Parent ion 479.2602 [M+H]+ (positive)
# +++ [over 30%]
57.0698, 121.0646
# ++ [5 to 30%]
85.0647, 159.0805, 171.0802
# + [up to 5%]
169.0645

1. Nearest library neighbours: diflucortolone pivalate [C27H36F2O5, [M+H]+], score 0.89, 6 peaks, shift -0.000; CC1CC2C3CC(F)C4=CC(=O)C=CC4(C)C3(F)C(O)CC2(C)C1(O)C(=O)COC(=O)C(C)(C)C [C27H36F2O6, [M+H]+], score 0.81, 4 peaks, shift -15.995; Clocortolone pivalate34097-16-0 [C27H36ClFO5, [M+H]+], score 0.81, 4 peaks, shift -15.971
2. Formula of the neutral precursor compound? C27H36F2O5
3. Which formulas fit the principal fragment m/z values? 159.0805 C11H11O+; 121.0646 C8H9O+; 85.0647 C5H9O+; 57.0698 C4H9+
4. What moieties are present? ester; ketone; alcohol; steroid-type tetracycle
5. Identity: diflucortolone valerate
6. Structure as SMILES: C(CC)CC(=O)OCC(=O)C1C(C)CC2C3CC(F)C4=CC(=O)C=CC4(C)C3(F)C(O)CC21C
7. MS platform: Orbitrap ID-X
8. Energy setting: 60% (normalized)
